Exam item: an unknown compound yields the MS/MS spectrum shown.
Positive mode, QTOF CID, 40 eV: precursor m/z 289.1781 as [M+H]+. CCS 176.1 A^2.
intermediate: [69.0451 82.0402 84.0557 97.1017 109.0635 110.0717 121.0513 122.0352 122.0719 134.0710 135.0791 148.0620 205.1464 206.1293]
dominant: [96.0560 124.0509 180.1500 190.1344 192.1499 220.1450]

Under [M+H]+, neutral M equals 289.1781 - 1.0073 = 288.1708 Da.
10 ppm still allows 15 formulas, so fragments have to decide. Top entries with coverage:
C11H21FN6O2 -0.6 ppm, 77%
C12H25N4O2P -2.4 ppm, 59%
C14H20N6O +3.3 ppm, 100%
Best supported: C14H20N6O, mass error +3.3 ppm, RDBE 8.
Can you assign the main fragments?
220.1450 C12H18N3O+, loss of C2H3N3
192.1499 C11H18N3+, loss of C3H3N3O
190.1344 C11H16N3+, loss of C3H5N3O
180.1500 C10H18N3+, loss of C4H3N3O
124.0509 C5H6N3O+, loss of C9H15N3
97.1017 C7H13+, loss of C7H8N6O
96.0560 C4H6N3+, loss of C10H15N3O
84.0557 C3H6N3+, loss of C11H15N3O
82.0402 C3H4N3+, loss of C11H17N3O
Substructures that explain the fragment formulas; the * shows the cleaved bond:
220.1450 *CC(=O)Nc1cc(C2CCCCCC2)[nH]n1
180.1500 *Nc1cc(C2CCCCCC2)[nH]n1
124.0509 *CC(=O)Nc1cc(*)[nH]n1
97.1017 *C1CCCCCC1
Assigned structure O=C(Cn1cncn1)Nc1cc(C2CCCCCC2)[nH]n1; molecular formula C14H20N6O.
